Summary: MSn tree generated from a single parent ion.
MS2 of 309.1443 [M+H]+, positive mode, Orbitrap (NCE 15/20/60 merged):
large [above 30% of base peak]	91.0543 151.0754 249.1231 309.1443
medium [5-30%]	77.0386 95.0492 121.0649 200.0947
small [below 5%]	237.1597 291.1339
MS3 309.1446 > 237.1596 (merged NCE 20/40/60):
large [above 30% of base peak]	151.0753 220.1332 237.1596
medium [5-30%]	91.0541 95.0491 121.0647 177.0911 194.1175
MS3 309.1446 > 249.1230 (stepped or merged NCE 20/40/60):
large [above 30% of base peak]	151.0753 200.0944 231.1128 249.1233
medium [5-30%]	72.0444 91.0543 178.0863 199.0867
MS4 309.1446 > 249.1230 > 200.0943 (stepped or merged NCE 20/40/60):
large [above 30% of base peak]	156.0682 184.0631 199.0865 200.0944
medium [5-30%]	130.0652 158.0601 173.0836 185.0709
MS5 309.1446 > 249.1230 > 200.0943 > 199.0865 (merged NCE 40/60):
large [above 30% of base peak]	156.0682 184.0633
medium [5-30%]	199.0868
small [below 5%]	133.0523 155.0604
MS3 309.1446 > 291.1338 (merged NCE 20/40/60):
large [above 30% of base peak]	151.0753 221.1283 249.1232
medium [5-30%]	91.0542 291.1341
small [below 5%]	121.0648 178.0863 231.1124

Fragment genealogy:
C15H21N2O5+ -(C2O3)-> C13H21N2O2+
C15H21N2O5+ -(C2H4O2)-> C13H17N2O3+ -(CH5O2)-> C12H12N2O+ -(H)-> C12H11N2O+
C15H21N2O5+ -(H2O)-> C15H19N2O4+
Question: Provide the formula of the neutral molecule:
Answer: C15H20N2O5
Question: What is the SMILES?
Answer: COc1cc(CN2CCNC(=O)C2CC(=O)O)cc(OC)c1
